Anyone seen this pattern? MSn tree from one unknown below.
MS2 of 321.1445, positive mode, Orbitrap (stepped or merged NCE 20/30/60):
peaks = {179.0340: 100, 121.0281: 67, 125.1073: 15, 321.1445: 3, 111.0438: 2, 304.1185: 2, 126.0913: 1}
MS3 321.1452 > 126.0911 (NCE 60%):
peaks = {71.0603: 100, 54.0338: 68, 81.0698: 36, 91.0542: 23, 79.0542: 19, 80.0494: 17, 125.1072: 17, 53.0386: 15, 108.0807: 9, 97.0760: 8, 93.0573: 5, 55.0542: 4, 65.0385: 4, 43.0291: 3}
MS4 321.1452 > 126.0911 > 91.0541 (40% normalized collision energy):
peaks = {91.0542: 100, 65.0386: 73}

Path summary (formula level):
C16H21N2O5+ -(C9H9NO4)-> C7H12NO+ -(H5NO)-> C7H7+
Which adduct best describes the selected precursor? [M+H]+. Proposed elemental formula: C16H20N2O5. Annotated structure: NC(=O)C1CCCC(NC(=O)c2ccc(OCC(=O)O)cc2)C1.
